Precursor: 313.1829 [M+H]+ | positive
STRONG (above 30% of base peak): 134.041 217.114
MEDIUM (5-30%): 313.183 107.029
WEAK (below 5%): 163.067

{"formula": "C18H21FN4", "fragments": "217.114 C13H14FN2+; 134.041 C8H5FN+; 107.029 C7H4F+", "smiles": "Cc1cc(C)n(CC2CCCN2Cc2ccc(F)cc2C#N)n1", "instrument": "Bruker timsTOF Pro 2", "collision_energy": "stepped 20/40/60 eV", "ccs": "168.5"}
